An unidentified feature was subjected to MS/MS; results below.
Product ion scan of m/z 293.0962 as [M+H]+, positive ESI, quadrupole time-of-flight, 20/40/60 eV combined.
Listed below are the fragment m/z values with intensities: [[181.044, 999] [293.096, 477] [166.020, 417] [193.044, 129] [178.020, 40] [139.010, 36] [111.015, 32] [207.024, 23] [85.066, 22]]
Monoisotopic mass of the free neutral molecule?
292.0882
Identify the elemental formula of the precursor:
C14H17N2O3S+
Label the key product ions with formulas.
193.044 C9H9N2OS+, 181.044 C8H9N2OS+, 178.020 C8H6N2OS+, 166.020 C7H6N2OS+
Note: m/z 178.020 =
C8H6N2OS+
Going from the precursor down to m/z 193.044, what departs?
C5H8O2
Which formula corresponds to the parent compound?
C14H16N2O3S
Double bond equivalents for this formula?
8
Predicted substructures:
amide, methoxy, benzene ring, thiazole
Exam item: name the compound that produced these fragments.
N-(4-methoxy-1,3-benzothiazol-2-yl)oxane-3-carboxamide
Resolved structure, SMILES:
COc1cccc2sc(NC(=O)C3CCCOC3)nc12
